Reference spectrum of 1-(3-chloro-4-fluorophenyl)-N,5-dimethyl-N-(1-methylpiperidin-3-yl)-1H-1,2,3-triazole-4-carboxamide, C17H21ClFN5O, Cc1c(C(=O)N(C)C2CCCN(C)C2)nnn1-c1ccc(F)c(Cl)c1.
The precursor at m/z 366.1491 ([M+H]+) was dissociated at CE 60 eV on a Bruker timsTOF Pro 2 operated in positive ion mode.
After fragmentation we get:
- MAJOR (> 30 %): 98.098
- MODERATE (5–30 %): 70.067, 96.082, 128.991, 170.018, 182.017, 210.013
- MINOR (≤ 5 %): 83.075, 84.082, 108.985, 147.049, 148.056, 156.997, 162.072, 212.028
Collision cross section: 192.4
